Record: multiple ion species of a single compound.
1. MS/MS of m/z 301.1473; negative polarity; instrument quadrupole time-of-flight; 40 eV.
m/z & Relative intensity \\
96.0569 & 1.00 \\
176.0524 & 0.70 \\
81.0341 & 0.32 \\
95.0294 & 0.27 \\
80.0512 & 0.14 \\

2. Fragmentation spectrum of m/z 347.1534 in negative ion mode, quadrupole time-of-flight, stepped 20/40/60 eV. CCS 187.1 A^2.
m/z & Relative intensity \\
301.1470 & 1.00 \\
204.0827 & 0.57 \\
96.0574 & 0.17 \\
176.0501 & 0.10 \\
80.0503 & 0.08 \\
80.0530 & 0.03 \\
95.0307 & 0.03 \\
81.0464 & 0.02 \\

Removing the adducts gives 302.1546 from 301.1473 as [M-H]-; 302.1552 from 347.1534 as [M+HCOO]-.
Q: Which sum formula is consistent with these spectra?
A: C16H19FN4O
Q: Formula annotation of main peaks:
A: from the [M+HCOO]- precursor, 301.1470 C16H18FN4O-; 204.0827 C12H11FNO-; 80.0503 C5H6N-
Q: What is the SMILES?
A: Cn1cc(NC(=O)NC(c2ccc(F)cc2)C2CCC2)cn1
